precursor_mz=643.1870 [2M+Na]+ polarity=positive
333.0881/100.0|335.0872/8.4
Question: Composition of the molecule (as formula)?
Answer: C14H18N2O4S
Question: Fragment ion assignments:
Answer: 333.0881 C14H18N2NaO4S+
Question: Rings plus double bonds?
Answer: 7
Question: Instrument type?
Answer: Bruker timsTOF Pro 2
Question: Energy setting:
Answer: 20 eV
Question: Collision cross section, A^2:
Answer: 237.9
